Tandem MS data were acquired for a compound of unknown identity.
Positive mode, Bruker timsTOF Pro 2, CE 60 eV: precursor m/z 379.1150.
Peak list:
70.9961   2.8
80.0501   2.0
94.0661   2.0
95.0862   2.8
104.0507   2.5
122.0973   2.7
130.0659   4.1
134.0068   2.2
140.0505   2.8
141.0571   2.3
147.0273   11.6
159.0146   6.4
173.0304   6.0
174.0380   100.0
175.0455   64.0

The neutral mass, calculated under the [M+H]+ assumption, is 379.1150 - 1.0073 = 378.1077 Da.
Considering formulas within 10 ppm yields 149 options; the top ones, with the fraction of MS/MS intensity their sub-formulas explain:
C10H15F5N6O4 +0.6 ppm, 100%
C11H19F4N4O4P -0.7 ppm, 100%
C16H16F2N6OS +0.8 ppm, 100%
C18H22N2O3S2 +1.4 ppm, 100%
Fragment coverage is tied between C18H22N2O3S2 and C10H15F5N6O4; the assignment is C18H22N2O3S2 (+1.4 ppm, RDBE 9).
Fragments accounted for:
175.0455 C10H9NS+, loss of C8H14NO3S
174.0380 C10H8NS+, loss of C8H15NO3S
Suggested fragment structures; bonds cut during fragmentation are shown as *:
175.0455 *c1cccc(-c2nc(C)cs2)c1
174.0380 *c1cccc(-c2nc(C)cs2)c1
Answer: 3-[3-(4-methyl-1,3-thiazol-2-yl)benzenesulfonyl]-3-azabicyclo[3.3.1]nonan-9-ol; C18H22N2O3S2; C1CCC2CN(S(=O)(=O)c3cccc(-c4nc(C)cs4)c3)CC1C2O
